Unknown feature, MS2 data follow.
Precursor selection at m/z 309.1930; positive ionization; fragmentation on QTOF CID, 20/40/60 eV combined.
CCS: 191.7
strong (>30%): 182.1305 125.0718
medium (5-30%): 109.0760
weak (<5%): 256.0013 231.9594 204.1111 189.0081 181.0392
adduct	[M+H]+
precursor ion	C15H25N4O3+
formula	C15H24N4O3
rdbe	6
smiles	Cc1cc(CN2CCN(C(=O)NCC3CCOC3)CC2)no1
